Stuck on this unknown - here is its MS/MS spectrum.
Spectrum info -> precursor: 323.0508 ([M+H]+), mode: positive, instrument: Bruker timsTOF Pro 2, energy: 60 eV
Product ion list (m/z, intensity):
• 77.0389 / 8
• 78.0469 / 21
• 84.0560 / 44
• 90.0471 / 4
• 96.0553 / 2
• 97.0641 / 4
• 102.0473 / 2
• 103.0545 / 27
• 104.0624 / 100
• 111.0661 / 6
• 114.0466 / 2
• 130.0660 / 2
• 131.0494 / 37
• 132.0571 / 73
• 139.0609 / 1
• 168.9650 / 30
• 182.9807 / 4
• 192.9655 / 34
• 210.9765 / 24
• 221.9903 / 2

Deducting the [M+H]+ adduct from the precursor gives 323.0508 - 1.0073 = 322.0435 Da.
Elemental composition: C13H15BrN4O, +1.9 ppm, RDBE 8.
Fragment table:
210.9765 C9H8BrO+, loss of C4H8N4
192.9655 C9H6Br+, loss of C4H10N4O
168.9650 C7H6Br+, loss of C6H10N4O
131.0494 C9H7O+, loss of C4H9BrN4
111.0661 C4H7N4+, loss of C9H9BrO
104.0624 C8H8+, loss of C5H8BrN4O
103.0545 C8H7+, loss of C5H9BrN4O
84.0560 C3H6N3+, loss of C10H10BrNO
77.0389 C6H5+, loss of C7H11BrN4O; phenyl
The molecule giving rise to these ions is c1nnn(C)c1CNC(=O)c1cc(Br)ccc1CC (C13H15BrN4O).
